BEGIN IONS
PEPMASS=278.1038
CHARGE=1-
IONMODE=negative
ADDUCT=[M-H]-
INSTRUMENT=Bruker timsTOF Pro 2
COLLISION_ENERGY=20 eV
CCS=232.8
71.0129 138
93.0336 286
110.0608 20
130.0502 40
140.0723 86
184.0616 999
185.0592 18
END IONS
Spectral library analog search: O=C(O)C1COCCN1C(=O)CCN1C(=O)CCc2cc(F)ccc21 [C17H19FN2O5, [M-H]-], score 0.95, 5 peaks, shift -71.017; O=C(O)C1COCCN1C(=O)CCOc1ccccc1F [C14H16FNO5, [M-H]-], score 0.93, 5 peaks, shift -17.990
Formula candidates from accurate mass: C14H17NO5 (+1.4 ppm), C7H14F5N5O (-2.8 ppm), C14H18ClN3O (-9.9 ppm); 17 CHNOPSFCl formulas within 10 ppm
Formula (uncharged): C14H17NO5
Putative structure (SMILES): O=C(O)C1COCCN1C(=O)CCOc1ccccc1
